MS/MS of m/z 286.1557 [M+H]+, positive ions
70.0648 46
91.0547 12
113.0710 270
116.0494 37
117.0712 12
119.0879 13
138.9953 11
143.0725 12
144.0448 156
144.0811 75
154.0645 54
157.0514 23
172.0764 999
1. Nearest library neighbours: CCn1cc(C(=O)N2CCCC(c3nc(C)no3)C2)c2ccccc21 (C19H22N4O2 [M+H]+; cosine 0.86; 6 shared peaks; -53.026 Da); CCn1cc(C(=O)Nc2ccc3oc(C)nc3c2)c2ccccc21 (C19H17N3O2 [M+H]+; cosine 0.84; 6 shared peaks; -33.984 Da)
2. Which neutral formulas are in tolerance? C16H19N3O2 (+2.4 ppm), C14H24NO3P (-3.4 ppm), C15H24ClNO2 (-4.0 ppm); 20 CHNOPSFCl formulas within 10 ppm
3. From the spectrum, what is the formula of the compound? C16H19N3O2
4. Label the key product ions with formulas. 172.0764 C11H10NO+, 154.0645 C11H8N+, 144.0811 C10H10N+, 144.0448 C9H6NO+, 116.0494 C8H6N+, 113.0710 C5H9N2O+, 70.0648 C4H8N+
5. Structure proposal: c1(C(=O)N2CC(=O)NC(C)C2)cc2ccccc2n1CC
6. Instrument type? Bruker timsTOF Pro 2
7. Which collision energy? 40 eV
8. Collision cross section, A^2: 166.8
